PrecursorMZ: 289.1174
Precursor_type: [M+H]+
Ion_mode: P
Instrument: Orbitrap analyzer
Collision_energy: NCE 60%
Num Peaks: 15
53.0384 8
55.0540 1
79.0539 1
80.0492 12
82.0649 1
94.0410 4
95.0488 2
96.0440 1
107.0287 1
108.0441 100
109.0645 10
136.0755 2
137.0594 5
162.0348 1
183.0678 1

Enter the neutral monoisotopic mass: 288.1110. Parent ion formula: C15H17N2O4+. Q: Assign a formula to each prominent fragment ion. 109.0645 C7H9O+; 108.0441 C6H6NO+; 80.0492 C5H6N+. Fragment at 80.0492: C5H6N+. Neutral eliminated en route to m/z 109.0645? C8H8N2O3. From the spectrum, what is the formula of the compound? C15H16N2O4. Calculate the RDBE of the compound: 9. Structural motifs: carboxylic acid; amide; methoxy; benzene ring. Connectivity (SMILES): c1(OC)ccc(C(NC(=O)c2c[nH]cc2C)C(=O)O)cc1.
